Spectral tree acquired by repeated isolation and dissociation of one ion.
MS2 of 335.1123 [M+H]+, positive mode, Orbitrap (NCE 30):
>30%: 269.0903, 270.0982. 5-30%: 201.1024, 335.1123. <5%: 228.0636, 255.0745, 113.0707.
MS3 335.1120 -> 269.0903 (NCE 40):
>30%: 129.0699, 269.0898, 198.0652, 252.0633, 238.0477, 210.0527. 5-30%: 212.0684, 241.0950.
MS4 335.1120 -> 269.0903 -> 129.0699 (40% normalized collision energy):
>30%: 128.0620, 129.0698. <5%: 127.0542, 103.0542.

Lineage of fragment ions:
C16H14F3N4O+ -(C3H2N2)-> C13H12F3N2O+
{"formula": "C16H13F3N4O", "smiles": "Cc1nn(C)c2c1C(c1ccc(C(F)(F)F)cc1)C(C#N)=C(N)O2", "name": "BQU57"}
